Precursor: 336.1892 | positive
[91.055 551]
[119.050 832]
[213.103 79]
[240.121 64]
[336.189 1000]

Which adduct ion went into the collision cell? [M+H]+. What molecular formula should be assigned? C18H23F2N3O. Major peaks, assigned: 240.121 C13H16F2NO+; 213.103 C13H13N2O+; 119.050 C8H7O+. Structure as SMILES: CCCN(CC(F)F)C(=O)c1cccc(Cn2nc(C)cc2C)c1. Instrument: Bruker timsTOF Pro 2. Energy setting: 20/40/60 eV combined. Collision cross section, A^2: 179.3.
